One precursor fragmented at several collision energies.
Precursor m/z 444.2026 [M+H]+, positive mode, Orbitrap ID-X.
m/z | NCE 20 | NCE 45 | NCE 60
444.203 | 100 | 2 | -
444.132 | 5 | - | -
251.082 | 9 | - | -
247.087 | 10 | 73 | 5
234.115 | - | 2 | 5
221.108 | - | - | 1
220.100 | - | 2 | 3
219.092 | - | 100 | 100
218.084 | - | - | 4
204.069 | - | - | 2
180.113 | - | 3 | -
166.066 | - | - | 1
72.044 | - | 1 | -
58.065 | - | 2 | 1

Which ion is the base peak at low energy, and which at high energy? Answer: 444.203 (C25H26N5O3+) and 219.092 (C15H11N2+), respectively.
- Which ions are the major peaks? 247.087 C16H11N2O+; 219.092 C15H11N2+
- MolecularFormula: C25H25N5O3
- Enter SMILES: Cc1ccc2nc(-c3cccnc3)cc(C(=O)N3CCCC3CC3(C)NC(=O)NC3=O)c2c1
